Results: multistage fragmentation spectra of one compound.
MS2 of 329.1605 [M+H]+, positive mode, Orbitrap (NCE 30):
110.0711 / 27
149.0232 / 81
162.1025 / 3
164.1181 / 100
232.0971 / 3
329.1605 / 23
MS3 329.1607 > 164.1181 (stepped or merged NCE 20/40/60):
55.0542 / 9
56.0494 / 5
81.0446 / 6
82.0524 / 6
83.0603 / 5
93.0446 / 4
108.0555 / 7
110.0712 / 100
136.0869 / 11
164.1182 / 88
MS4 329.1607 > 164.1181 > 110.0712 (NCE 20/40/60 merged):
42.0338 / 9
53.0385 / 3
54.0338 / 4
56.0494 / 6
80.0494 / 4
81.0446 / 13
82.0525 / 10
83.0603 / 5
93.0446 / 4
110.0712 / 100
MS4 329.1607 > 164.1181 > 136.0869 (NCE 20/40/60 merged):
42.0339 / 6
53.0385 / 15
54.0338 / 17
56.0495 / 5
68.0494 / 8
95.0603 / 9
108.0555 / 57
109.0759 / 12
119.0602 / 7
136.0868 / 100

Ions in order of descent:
C17H21N4O3+ -(C8H7NO3)-> C9H14N3+ -(C4H6)-> C5H8N3+
C17H21N4O3+ -(C8H7NO3)-> C9H14N3+ -(C2H4)-> C7H10N3+
Question: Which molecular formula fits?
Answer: C17H20N4O3
Question: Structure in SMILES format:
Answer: Cc1cc(N2CCC(NC(=O)c3ccc4c(c3)OCO4)CC2)n[nH]1
